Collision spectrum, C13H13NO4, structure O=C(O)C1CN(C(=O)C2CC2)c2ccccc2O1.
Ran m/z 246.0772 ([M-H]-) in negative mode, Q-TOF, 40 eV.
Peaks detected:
mz,intensity
134.062,100
118.030,42
108.046,23
83.051,14
93.035,12
132.045,9
107.037,5
176.071,4
CCS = 158.3
